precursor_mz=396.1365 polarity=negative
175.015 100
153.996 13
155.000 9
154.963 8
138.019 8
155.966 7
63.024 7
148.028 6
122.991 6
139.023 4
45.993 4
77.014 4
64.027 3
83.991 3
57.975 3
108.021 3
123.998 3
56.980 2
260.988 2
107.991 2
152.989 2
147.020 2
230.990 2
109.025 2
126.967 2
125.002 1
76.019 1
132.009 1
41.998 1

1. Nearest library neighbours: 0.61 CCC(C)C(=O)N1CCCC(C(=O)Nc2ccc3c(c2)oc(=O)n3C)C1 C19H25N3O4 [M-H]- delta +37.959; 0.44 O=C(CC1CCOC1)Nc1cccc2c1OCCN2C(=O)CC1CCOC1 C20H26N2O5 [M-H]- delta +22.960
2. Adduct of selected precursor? [M-H]-
3. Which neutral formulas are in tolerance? C21H20FN3O4 (0.0 ppm), C18H21F2N3O5 (-2.9 ppm), C24H19F4N (-4.0 ppm); 63 CHNOPSFCl formulas within 5 ppm
4. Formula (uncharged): C21H20FN3O4
5. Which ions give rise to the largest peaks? 175.015 C8H3N2O3-, 148.028 C7H4N2O2-, 63.024 C5H3-
6. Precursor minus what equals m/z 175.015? C13H16FNO
7. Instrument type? Orbitrap ID-X
8. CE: NCE 60%
